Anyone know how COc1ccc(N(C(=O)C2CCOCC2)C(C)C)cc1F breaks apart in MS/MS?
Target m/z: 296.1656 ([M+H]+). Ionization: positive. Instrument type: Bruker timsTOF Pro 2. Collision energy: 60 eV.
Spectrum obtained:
67.054  183 / 78.034  60 / 80.013  171 / 85.065  59 / 106.029  246 / 110.040  58 / 111.048  228 / 113.040  174 / 125.028  74 / 126.035  174 / 127.043  292 / 140.051  1000 / 142.067  81 / 148.057  78 / 152.052  68 / 153.022  149
Ion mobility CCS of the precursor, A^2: 167.2
